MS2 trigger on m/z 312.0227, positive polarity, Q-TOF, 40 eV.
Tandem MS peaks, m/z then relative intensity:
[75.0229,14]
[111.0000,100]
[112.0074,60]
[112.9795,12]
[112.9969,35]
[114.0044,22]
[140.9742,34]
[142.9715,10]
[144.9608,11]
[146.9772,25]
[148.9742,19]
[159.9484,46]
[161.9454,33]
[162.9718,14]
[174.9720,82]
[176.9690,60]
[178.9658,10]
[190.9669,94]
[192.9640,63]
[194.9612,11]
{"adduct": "[M+H]+", "formula": "C11H15Cl2NO3S", "rdbe": "4", "smiles": "COc1cc(Cl)c(S(=O)(=O)NCC(C)C)cc1Cl"}
